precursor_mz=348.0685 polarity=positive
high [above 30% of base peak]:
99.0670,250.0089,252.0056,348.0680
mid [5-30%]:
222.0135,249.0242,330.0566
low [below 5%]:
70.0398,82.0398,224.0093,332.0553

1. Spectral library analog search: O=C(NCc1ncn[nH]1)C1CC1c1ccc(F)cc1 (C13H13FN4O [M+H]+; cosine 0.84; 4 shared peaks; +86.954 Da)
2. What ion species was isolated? [M+H]+
3. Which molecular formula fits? C15H14ClN5OS
4. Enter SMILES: O=C(Cc1csc(Cc2cccc(Cl)c2)n1)NCc1nnc[nH]1
5. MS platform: Bruker timsTOF Pro 2
6. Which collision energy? 20 eV
7. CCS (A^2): 183.7
